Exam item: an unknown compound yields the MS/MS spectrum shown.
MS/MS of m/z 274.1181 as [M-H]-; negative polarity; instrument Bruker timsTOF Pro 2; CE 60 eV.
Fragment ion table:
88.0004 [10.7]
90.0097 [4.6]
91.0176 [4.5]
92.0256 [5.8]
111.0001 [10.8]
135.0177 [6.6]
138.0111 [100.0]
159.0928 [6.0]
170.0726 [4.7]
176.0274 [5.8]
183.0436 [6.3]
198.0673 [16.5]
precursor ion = C12H15F3N3O-
formula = C12H16F3N3O
rdbe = 5
groups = amide; imidazole; trifluoromethyl
smiles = CC1(C)CCC(NC(=O)c2nc[nH]c2C(F)(F)F)C1
